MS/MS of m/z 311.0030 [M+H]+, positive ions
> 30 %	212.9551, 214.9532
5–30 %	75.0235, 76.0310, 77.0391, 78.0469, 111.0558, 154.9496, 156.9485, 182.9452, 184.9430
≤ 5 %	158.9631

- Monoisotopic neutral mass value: 309.9953
- Based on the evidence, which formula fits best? C12H11BrN2O3
- Which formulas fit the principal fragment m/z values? 212.9551 C8H6BrO2+; 182.9452 C7H4BrO+; 154.9496 C6H4Br+; 111.0558 C5H7N2O+; 78.0469 C6H6+; 77.0391 C6H5+; 76.0310 C6H4+; 75.0235 C6H3+
- Which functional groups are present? urea, benzene ring, aryl bromide, alkyne
- What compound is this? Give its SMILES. Brc1cc(CNC(=O)NCC#C)cc2c1OCO2
- Any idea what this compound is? 1-[(7-bromo-1,3-dioxaindan-5-yl)methyl]-3-(prop-2-yn-1-yl)urea
- Instrument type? Bruker timsTOF Pro 2
- Collision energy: stepped 20/40/60 eV
- Collision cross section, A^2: 160.4
